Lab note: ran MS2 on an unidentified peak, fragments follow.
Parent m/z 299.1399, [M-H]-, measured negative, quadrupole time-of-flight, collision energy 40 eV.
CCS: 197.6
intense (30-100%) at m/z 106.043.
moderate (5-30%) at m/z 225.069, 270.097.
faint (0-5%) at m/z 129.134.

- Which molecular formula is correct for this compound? C17H20N2O3
- Please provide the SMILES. CCOc1cc(C(=O)Nc2ccc(=O)n(CC)c2)ccc1C
- Which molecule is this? 3-ethoxy-N-(1-ethyl-6-oxo-1,6-dihydropyridin-3-yl)-4-methylbenzamide
